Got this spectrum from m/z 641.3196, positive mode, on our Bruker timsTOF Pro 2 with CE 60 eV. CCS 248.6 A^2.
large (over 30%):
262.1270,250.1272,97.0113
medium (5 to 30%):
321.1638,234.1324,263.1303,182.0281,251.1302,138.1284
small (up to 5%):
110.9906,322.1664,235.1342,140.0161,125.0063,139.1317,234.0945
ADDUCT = [2M+H]+
FORMULA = C17H24N2O2S
FRAGMENTS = 262.1270 C15H20NOS+, 250.1272 C14H20NOS+, 97.0113 C5H5S+
SMILES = CC(=O)NCc1ccc(C(=O)N2CCC(C)C3(CCC3)C2)s1
